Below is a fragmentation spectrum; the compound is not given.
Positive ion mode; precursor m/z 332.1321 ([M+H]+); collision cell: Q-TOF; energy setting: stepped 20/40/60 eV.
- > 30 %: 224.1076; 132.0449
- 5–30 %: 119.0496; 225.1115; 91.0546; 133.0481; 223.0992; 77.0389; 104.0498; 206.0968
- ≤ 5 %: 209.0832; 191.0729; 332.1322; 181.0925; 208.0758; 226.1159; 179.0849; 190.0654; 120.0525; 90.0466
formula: C18H21NO3S
smiles: O(C)CCS(=O)Cc1cccc(NC(=O)c2cccc(C)c2)c1
